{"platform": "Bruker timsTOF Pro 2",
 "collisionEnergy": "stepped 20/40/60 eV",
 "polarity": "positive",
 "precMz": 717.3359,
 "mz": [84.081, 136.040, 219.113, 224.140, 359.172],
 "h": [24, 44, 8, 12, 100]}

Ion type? [2M+H]+
Which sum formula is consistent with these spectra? C18H22N4O4
SMILES: Cc1nc(O)ccc1C(=O)N1CCCCC1c1nnc(C2CCCO2)o1
Identify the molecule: 6-methyl-5-(2-{5-[(2R)-oxolan-2-yl]-1,3,4-oxadiazol-2-yl}piperidine-1-carbonyl)pyridin-2-ol
